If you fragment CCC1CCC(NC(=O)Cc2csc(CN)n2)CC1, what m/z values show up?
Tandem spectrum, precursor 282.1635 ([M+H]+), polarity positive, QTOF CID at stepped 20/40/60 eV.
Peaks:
69.0702/24,109.1015/38,112.0219/25,126.1280/39,138.0011/34,155.0277/63,265.1376/92,282.1639/100
Ion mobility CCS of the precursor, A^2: 174.5
